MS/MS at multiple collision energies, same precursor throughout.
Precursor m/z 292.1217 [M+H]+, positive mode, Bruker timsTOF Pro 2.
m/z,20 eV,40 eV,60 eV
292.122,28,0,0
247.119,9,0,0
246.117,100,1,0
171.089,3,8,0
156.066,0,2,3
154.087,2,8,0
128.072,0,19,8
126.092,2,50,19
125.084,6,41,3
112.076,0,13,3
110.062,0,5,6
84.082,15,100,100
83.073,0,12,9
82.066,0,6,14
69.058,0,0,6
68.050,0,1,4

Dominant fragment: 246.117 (C11H20NO3S+) at low energy, 84.082 (C5H10N+) at high energy.
Molecular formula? C12H21NO5S. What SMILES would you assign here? CC(C)CS(=O)(=O)CC(=O)N1CCC(C)(C(=O)O)C1.
